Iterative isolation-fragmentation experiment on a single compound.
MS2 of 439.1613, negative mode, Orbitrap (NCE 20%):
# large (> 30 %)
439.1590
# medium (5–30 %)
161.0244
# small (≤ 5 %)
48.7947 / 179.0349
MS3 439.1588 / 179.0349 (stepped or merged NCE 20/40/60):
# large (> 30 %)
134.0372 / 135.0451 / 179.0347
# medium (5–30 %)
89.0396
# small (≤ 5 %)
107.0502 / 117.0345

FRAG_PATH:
C21H27O10-, minus C12H20O6 gives C9H7O4-
1. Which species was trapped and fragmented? [M-H]-
2. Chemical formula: C21H28O10
3. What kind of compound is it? Hydroxycinnamic acids and derivatives
4. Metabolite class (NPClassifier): Shikimates and Phenylpropanoids / Phenylpropanoids (C6-C3)
5. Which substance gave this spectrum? Grandidentoside
6. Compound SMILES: O=C(C=Cc1ccc(O)c(O)c1)OC1C(OC2CCCCC2O)OC(CO)C(O)C1O
7. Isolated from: Populus grandidentata
